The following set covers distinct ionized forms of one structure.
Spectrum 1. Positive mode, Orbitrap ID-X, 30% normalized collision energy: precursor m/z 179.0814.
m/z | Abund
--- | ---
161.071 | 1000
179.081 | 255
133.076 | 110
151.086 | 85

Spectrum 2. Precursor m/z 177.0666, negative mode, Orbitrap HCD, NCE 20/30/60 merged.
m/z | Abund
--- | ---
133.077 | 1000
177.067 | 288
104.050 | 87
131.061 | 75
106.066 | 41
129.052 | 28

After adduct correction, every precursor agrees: 178.0741 from 179.0814 as [M+H]+; 178.0739 from 177.0666 as [M-H]-.
Formula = C9H10N2O2
Fragments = from the [M+H]+ precursor, 161.071 C9H9N2O+, 151.086 C8H11N2O+, 133.076 C8H9N2+
Smiles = Nc1ncc2c(c1C(=O)O)CCC2
